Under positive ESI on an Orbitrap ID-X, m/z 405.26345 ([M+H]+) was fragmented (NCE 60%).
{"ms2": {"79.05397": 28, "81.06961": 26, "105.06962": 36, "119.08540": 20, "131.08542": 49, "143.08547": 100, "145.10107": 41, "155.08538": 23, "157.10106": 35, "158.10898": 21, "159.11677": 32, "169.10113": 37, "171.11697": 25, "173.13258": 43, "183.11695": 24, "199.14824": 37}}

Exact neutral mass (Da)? 404.2563. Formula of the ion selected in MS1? C24H37O5+. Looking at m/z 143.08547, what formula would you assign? C11H11+. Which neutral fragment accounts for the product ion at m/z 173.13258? C11H20O5. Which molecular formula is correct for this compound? C24H36O5. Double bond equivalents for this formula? 7. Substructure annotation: ester, lactone, alcohol. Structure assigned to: lovastatin. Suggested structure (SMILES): CCC(C)C(=O)OC1CC(C)C=C2C=CC(C)C(CCC3CC(O)CC(=O)O3)C21.
